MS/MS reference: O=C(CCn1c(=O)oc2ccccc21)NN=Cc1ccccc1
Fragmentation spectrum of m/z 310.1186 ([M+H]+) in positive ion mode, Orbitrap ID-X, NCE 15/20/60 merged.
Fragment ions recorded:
strong (>30%): 190.050 148.039 55.018
medium (5-30%): 310.118 95.049 104.049 175.087 105.044
